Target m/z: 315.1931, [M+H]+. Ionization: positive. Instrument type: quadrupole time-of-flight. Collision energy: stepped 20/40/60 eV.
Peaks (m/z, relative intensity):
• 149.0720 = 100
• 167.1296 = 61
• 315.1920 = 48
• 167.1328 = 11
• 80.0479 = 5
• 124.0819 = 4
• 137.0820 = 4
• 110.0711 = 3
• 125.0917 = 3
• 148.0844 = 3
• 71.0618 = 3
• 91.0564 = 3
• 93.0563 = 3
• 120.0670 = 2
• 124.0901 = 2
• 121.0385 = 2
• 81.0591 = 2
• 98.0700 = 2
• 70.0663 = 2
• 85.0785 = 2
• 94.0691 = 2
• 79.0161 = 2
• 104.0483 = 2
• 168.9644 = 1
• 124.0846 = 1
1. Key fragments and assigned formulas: 167.1296 C8H15N4+; 149.0720 C8H9N2O+; 137.0820 C6H9N4+; 110.0711 C5H8N3+; 80.0479 C5H6N+
2. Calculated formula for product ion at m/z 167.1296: C8H15N4+
3. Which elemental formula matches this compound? C16H22N6O
4. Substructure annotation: amide, aniline nitrogen, piperazine, imidazole, pyrazole
5. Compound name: 3-[4-(1-methyl-1H-imidazol-2-yl)piperazine-1-carbonyl]-4,5,6,7-tetrahydro-2H-indazole
6. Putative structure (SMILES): Cn1ccnc1N1CCN(C(=O)c2[nH]nc3c2CCCC3)CC1
